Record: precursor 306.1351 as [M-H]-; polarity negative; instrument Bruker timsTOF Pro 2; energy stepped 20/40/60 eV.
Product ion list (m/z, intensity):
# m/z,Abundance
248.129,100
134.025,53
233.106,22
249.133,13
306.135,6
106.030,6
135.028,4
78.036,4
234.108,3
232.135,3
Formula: C16H21NO5
Smiles: CC1OCCCC1C(=O)N(C)c1ccc(OCC(=O)O)cc1
Name: 2-[4-(N-methyl-2-methyloxane-3-amido)phenoxy]acetic acid
